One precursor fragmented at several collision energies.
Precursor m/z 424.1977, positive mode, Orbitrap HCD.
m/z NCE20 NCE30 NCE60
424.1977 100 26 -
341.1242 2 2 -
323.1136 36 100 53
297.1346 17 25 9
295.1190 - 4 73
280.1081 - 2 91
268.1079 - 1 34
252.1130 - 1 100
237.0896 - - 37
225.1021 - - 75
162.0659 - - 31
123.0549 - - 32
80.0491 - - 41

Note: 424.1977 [C22H26N5O4+] is the top peak at low CE, replaced by 252.1130 [C15H14N3O+] once the energy is high.
Adduct: [M+H]+
Formula: C22H25N5O4
Smiles: n12[nH]c(-c3ccc(OC)cc3)cc1nc1c(c2=O)CCN(C(=O)NCC2CCCO2)C1
